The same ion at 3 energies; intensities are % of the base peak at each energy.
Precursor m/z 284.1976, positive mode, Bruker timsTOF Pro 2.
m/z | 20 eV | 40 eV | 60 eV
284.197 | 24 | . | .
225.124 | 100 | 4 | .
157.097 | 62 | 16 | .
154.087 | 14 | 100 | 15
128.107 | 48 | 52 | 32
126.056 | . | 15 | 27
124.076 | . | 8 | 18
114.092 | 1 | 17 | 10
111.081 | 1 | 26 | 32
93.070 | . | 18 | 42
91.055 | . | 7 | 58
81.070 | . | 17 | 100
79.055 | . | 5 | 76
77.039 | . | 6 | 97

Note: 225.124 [C11H17N2O3+] is the top peak at low CE, replaced by 81.070 [C6H9+] once the energy is high.
ADDUCT	[M+H]+
FRAGMENTS	225.124 C11H17N2O3+, 157.097 C7H13N2O2+, 154.087 C8H12NO2+, 128.107 C7H14NO+, 126.056 C6H8NO2+, 124.076 C7H10NO+, 114.092 C6H12NO+, 111.081 C7H11O+
FORMULA	C14H25N3O3
SMILES	N1(C(=O)NCCC(=O)NCCC)CCC2(CCOC2)C1
